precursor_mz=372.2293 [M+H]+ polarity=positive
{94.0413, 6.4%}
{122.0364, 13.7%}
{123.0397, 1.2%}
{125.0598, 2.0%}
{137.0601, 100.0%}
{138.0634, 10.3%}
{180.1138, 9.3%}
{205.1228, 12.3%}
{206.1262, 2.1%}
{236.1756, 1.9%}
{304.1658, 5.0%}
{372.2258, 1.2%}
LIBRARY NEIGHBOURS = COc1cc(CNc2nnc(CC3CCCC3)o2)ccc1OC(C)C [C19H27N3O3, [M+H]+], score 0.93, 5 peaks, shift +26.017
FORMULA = C21H29N3O3
SMILES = COc1cc(CNC(=O)NC2CCCCC2C#N)ccc1OC1CCCC1
NAME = 1-(2-cyanocyclohexyl)-3-{[4-(cyclopentyloxy)-3-methoxyphenyl]methyl}urea
INSTRUMENT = Bruker timsTOF Pro 2
COLLISION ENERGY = stepped 20/40/60 eV
CCS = 195.7
